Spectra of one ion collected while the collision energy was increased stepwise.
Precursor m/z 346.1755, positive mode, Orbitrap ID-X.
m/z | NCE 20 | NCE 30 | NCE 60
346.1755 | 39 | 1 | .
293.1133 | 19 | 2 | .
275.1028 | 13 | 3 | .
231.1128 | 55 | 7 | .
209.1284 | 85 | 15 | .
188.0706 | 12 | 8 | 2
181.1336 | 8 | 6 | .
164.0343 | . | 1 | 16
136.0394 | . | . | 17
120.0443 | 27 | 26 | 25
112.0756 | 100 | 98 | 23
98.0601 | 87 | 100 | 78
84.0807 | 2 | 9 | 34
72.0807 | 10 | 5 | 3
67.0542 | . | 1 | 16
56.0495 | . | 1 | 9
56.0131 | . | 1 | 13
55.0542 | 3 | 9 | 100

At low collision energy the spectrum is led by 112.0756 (C6H10NO+); at high energy, 55.0542 (C4H7+) takes over.
Adduct: [M+H]+
Formula: C18H23N3O4
Smiles: O=C(O)c1ccc(NC(=O)C2CCN(C(=O)N3CCCC3)CC2)cc1
